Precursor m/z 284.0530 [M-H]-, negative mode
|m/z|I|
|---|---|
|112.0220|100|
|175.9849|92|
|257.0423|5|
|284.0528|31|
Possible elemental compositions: C11H15N3O2S2 (-1.0 ppm), C6H7F4N7O2 (+1.9 ppm), C9H20NO3PS2 (-6.8 ppm), C16H12FNOS (-7.3 ppm), C14H8F5N (+9.1 ppm); 43 CHNOPSFCl formulas within 10 ppm
Elemental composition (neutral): C11H15N3O2S2
Molecular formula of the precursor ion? C11H14N3O2S2-
Assign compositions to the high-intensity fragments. 257.0423 C10H13N2O2S2-; 175.9849 C5H6NO2S2-; 112.0220 C5H6NS-
Structure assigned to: N-(1-cyano-2,2-dimethylcyclopropyl)-2-ethyl-1,3-thiazole-5-sulfonamide
Give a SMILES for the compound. CCc1ncc(S(=O)(=O)NC2(C#N)CC2(C)C)s1
Instrument: Bruker timsTOF Pro 2
Which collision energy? stepped 20/40/60 eV
Collision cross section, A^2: 172.2
